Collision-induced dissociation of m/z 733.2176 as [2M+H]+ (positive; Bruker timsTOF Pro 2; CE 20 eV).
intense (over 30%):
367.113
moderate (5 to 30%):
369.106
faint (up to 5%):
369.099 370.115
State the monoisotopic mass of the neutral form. 366.1050. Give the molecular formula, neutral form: C17H19FN2O4S.
